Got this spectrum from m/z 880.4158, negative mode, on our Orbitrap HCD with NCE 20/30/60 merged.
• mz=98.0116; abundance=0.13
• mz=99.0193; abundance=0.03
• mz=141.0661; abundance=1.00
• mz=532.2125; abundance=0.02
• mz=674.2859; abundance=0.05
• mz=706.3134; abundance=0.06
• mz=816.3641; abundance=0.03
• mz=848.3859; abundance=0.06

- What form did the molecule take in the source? [M-H]-
- Suggest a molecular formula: C49H55N9O7
- Can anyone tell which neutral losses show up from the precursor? CH4O (methanol) to 848.3859
- Chemical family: Amino acids, peptides, and analogues
- Moieties: amide, methoxy, carbamate, benzene ring, indole, pyrrolidine, imidazole
- Give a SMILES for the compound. COC(=O)NC(C(=O)N1CCCC1c1ncc(-c2ccc3c(c2)OC(c2ccccc2)n2c-3cc3cc(-c4cnc(C5CCCN5C(=O)C(NC(=O)OC)C(C)C)[nH]4)ccc32)[nH]1)C(C)C
- Assigned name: Elbasvir
